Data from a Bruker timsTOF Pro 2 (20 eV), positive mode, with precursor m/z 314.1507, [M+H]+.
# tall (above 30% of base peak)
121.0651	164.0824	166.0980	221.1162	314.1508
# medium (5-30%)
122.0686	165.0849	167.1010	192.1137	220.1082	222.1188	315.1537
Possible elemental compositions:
C8H21FN7O3P (+2.1 ppm), C17H19N3O3 (+2.5 ppm), C16H24ClNO3 (-3.3 ppm), C14H23ClF3NO (+4.5 ppm), C17H22ClF2N (+8.1 ppm); 34 CHNOPSFCl formulas within 10 ppm
Determine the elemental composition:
C17H19N3O3
Which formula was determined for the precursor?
C17H20N3O3+
Top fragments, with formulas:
220.1082 C11H14N3O2+, 192.1137 C10H14N3O+, 166.0980 C8H12N3O+, 164.0824 C8H10N3O+, 121.0651 C8H9O+
Suggested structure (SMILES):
CC(Oc1ccccc1)C(=O)N1CCc2c(ncn(C)c2=O)C1
